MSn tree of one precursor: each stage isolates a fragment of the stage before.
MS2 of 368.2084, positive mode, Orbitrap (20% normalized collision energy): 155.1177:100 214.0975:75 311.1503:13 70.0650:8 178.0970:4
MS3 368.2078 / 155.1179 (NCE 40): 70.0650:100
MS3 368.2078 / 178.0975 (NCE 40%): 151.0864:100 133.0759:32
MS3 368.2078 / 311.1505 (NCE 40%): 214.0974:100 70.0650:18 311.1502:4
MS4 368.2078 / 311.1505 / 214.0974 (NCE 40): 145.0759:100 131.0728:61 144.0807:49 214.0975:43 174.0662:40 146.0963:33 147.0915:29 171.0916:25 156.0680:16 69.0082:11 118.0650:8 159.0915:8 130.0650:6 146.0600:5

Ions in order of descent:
C20H26N5O2+, minus C12H11N3O gives C8H15N2O+
C20H26N5O2+, minus C11H14N2O gives C9H12N3O+
C20H26N5O2+, minus C3H7N gives C17H19N4O2+, minus C5H7NO gives C12H12N3O+
{"adduct": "[M+H]+", "formula": "C20H25N5O2", "smiles": "Cc1ccc(-n2nc(NC(=O)N3CCCC3C(=O)NC3CC3)cc2C)cc1"}
